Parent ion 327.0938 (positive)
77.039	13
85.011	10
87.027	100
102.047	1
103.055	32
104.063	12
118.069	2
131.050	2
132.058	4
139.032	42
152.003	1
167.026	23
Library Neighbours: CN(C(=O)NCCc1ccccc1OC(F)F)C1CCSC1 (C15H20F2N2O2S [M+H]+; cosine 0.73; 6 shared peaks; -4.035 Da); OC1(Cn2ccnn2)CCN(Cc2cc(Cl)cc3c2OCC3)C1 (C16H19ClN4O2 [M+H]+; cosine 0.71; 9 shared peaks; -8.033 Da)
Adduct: [M+H]+
Formula: C15H19ClN2O2S
Diagnostic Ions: 77.039 = phenyl
Rdbe: 7
Smiles: C(NC(=O)N(C)C1CCSC1)c1cc(Cl)cc2c1OCC2
Name: 1-[(5-chloro-2,3-dihydro-1-benzofuran-7-yl)methyl]-3-methyl-3-(thiolan-3-yl)urea
Instrument: Bruker timsTOF Pro 2
Collision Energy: 60 eV
Ccs: 173.4
